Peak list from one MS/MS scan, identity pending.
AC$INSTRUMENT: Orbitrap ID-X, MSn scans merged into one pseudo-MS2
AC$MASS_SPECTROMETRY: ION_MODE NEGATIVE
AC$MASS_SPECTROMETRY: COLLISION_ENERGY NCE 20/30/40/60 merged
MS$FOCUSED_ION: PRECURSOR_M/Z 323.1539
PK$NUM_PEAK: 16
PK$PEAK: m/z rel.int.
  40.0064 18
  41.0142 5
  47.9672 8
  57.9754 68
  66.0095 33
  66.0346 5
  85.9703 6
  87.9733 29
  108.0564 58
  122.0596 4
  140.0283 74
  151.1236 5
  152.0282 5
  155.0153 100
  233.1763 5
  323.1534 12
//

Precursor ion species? [M-H]-. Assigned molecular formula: C15H24N4O2S. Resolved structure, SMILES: CC1CCCC(NC(=O)C[S+]([O-])c2n[nH]c(C3CC3)n2)C1C.
